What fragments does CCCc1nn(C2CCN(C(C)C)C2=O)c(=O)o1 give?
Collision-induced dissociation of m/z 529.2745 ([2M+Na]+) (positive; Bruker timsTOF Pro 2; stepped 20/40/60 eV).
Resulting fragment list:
large: m/z 276.132 [C12H19N3NaO3+]
medium: m/z 232.142 [C11H19N3NaO+]
CCS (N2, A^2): 233.6
